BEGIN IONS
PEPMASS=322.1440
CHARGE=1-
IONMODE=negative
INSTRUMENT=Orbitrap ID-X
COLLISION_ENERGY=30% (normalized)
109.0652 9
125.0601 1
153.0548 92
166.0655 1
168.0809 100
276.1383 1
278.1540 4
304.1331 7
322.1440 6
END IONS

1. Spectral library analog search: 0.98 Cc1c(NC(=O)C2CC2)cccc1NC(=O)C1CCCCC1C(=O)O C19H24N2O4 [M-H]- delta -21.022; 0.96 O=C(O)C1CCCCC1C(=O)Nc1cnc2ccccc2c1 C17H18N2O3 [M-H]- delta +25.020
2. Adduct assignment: [M-H]-
3. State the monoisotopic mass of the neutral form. 323.1521
4. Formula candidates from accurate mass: C10H19F2N7O3 (-1.4 ppm), C18H23F2NS (-2.0 ppm), C20H21NO3 (-2.7 ppm), C12H23ClFN5O2 (-3.6 ppm), C10H22ClF4N5 (+4.0 ppm); 19 CHNOPSFCl formulas within 5 ppm
5. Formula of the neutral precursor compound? C20H21NO3
6. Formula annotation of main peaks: 168.0809 C12H10N-; 153.0548 C8H9O3-; 109.0652 C7H9O-
7. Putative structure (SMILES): C1(C(=O)Nc2ccccc2-c2ccccc2)CCCCC1C(=O)O
